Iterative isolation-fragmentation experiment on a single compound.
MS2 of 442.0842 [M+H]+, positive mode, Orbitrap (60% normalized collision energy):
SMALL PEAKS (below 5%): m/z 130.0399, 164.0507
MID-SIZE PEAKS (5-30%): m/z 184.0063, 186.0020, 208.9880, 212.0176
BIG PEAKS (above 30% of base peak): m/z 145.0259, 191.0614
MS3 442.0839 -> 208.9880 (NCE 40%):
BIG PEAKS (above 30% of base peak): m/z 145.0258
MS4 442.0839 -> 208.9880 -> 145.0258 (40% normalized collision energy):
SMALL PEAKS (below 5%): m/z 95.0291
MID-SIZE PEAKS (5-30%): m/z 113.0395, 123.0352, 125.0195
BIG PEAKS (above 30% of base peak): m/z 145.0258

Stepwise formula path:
C19H16F4N3O3S+ -(C12H12FN3O)-> C7H4F3O2S+ -(O2S)-> C7H4F3+
1. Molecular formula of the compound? C19H15F4N3O3S
2. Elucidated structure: O=S(=O)(NCCOc1ccc(-c2ccc(F)cc2)nn1)c1ccccc1C(F)(F)F
